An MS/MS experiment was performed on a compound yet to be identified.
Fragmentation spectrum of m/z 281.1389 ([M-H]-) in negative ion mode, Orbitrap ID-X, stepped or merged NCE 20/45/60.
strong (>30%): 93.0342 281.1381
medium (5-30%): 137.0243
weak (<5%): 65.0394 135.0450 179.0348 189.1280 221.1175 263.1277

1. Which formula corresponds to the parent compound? C15H22O5
2. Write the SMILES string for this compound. C(O)C(C)CCCC(C)(O)c1ccc(C(=O)O)cc1O
3. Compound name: 12-Hydroxysydonic acid
4. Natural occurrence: Penicillium citrinum, Penicillium aculeatum and 2 more
